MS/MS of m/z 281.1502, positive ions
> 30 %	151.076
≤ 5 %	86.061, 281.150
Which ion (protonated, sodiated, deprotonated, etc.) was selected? [M+H]+
Mass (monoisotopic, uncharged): 280.1423
Formula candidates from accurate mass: C14H20N2O4 (+2.2 ppm), C17H19F3 (-3.4 ppm), C14H21ClN4 (-9.1 ppm); 19 CHNOPSFCl formulas within 10 ppm
Formula: C14H20N2O4
Formula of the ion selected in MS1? C14H21N2O4+
Label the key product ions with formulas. 151.076 C9H11O2+
Deduced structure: OC1CNC(C(=O)NCc2ccc(OC)c(OC)c2)C1
Instrument: Bruker timsTOF Pro 2
Energy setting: 20 eV
CCS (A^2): 170.8
